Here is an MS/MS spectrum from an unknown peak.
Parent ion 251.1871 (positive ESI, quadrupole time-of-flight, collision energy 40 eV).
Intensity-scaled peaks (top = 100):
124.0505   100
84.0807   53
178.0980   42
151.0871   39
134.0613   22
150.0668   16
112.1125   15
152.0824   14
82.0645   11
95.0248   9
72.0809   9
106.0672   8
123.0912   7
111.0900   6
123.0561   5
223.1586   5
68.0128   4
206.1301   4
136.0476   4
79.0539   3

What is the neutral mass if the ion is [M+H]+? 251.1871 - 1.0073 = 250.1798 Da.
Of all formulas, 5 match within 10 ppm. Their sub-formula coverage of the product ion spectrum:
C13H22N4O +1.8 ppm, 95%
C10H23FN4O2 -2.7 ppm, 31%
C11H27N2O2P -4.8 ppm, 44%
C12H27ClN2O -5.5 ppm, 20%
Preferred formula C13H22N4O -- +1.8 ppm, RDBE 5, strongest fragment support.
Fragments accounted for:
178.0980 C9H12N3O+, loss of C4H11N
152.0824 C7H10N3O+, loss of C6H13N
151.0871 C8H11N2O+, loss of C5H12N2
150.0668 C7H8N3O+, loss of C6H15N
124.0505 C5H6N3O+, loss of C8H17N
112.1125 C7H14N+, loss of C6H9N3O
95.0248 C4H3N2O+, loss of C9H20N2
84.0807 C5H10N+, loss of C8H13N3O
82.0645 C5H8N+, loss of C8H15N3O
Cleavage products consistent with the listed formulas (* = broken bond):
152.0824 *CN(*)c1cc(OCC)ncn1
150.0668 *CN(*)c1cc(OCC)ncn1
112.1125 *CCC(C(*)C)N(C)C
95.0248 *Oc1cc(*)ncn1
Structure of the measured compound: 1-(6-ethoxypyrimidin-4-yl)-N,N,2-trimethylpyrrolidin-3-amine, C13H22N4O, N1(c2cc(OCC)ncn2)CCC(N(C)C)C1C.
